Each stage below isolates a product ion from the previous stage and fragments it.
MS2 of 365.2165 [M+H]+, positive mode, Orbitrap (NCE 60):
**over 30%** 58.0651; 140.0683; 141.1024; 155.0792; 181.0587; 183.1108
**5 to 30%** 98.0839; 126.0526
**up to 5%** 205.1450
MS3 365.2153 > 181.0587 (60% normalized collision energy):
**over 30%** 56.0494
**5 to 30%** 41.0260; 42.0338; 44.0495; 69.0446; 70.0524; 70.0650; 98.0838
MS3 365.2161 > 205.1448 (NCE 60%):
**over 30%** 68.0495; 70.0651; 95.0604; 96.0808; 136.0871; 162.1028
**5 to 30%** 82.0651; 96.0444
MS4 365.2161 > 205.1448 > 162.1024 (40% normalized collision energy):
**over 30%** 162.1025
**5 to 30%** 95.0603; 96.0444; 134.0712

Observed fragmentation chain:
C16H28F3N4O2+ -(C10H20N2O)-> C6H8F3N2O+
C16H28F3N4O2+ -(C5H11F3O2)-> C11H17N4+ -(C2H5N)-> C9H12N3+
{"formula": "C16H27F3N4O2", "smiles": "CC(=O)N1CCC(CNC(=O)N2CCCN(CC(F)(F)F)CC2)CC1"}
